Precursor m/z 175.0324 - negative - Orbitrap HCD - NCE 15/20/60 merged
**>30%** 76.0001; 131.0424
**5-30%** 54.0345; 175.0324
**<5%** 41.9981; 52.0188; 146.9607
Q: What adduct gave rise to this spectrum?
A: [M-H]-
Q: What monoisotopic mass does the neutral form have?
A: 176.0397
Q: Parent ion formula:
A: C6H5F2N2O2-
Q: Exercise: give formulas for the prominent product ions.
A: 131.0424 C5H5F2N2-
Q: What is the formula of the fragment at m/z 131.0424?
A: C5H5F2N2-
Q: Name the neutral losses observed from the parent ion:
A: CO2 (carbon dioxide) to 131.0424
Q: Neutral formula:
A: C6H6F2N2O2
Q: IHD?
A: 4
Q: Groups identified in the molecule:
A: carboxylic acid, pyrazole
Q: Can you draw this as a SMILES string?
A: Cn1nc(C(F)F)cc1C(=O)O
Q: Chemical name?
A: 3-(DIFLUOROMETHYL)-1-METHYL-1H-PYRAZOLE-5-CARBOXYLIC ACID
